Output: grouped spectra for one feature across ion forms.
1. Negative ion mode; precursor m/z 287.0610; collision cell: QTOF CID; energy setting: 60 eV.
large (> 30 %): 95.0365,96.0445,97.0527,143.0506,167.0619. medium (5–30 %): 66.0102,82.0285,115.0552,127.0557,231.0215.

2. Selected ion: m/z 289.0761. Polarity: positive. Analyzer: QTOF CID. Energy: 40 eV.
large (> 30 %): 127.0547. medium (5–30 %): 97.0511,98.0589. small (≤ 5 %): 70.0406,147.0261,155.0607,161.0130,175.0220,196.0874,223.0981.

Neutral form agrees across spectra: 288.0683 from 287.0610 as [M-H]-, 288.0688 from 289.0761 as [M+H]+.
{"formula": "C13H12N4O2S", "fragments": "from the [M+H]+ precursor, 175.0220 C10H7OS+; 127.0547 C10H7+; 97.0511 C3H5N4+", "smiles": "Cn1ncnc1NS(=O)(=O)c1ccc2ccccc2c1"}
